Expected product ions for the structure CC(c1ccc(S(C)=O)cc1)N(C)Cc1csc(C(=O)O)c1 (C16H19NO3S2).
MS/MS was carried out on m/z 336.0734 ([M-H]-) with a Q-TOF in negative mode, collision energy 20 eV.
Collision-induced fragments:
177.062[1.000] C10H11NS-;292.084[0.620] C15H18NOS2-;274.074[0.432] C15H16NS2-;194.064[0.413] C10H12NOS-;230.102[0.387] C14H16NS-;149.043[0.279] C9H9S-;148.035[0.197] C9H8S-;336.074[0.112] C16H18NO3S2-;217.015[0.098];179.041[0.095] C9H9NOS-;176.054[0.073] C10H10NS-;147.027[0.072] C9H7S-
CCS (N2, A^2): 175.6
